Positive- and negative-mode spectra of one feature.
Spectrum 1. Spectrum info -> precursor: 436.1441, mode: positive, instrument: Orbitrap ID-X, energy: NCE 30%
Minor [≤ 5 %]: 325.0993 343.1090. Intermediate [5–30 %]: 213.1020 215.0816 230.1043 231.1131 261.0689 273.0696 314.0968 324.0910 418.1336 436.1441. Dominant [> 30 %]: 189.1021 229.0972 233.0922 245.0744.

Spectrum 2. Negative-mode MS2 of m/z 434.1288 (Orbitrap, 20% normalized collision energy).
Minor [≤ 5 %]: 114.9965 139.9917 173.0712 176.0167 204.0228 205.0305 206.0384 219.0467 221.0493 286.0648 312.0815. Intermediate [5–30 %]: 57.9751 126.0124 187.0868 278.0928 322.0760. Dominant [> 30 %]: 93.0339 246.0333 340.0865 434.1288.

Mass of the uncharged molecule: 435.1368 from 436.1441 as [M+H]+; 435.1361 from 434.1288 as [M-H]-.
Question: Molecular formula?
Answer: C22H21N5O3S
Question: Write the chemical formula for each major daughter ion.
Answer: from the [M+H]+ precursor, 324.0910 C16H14N5OS+; 245.0744 C13H13N2OS+; 229.0972 C13H13N2O2+; 213.1020 C13H13N2O+; 189.1021 C11H13N2O+
Question: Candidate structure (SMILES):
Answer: Cc1c(C(=O)CSc2n[nH]c(COc3ccccc3)n2)c(=O)n(-c2ccccc2)n1C
